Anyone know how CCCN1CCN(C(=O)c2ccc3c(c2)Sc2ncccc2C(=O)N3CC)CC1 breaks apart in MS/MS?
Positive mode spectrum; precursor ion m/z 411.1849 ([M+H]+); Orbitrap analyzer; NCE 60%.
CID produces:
283.053:47[C15H11N2O2S+] 255.058:35[C14H11N2OS+] 255.022:35[C13H7N2O2S+] 254.014:4[C13H6N2O2S+] 251.081:25[C15H11N2O2+] 227.064:11[C13H11N2S+] 227.027:100[C12H7N2OS+] 223.050:4 213.000:5 212.081:3 212.017:62[C12H6NOS+] 202.032:9[C11H8NOS+] 200.016:12[C11H6NOS+] 199.032:8[C11H7N2S+] 184.021:16[C11H6NS+] 183.055:3[C11H7N2O+]
